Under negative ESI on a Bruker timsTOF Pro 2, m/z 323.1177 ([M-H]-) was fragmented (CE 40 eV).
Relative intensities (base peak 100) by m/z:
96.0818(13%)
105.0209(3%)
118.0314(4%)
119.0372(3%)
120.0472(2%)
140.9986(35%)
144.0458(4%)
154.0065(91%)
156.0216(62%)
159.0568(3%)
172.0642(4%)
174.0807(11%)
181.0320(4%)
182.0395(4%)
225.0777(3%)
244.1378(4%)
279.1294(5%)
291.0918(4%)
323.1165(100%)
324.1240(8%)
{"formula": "C16H21ClN2O3", "fragments": "156.0216 C7H7ClNO-, 154.0065 C7H5ClNO-, 96.0818 C6H10N-", "smiles": "COc1ccc(Cl)c(N2CCN(CC3CC3C(=O)O)CC2)c1"}
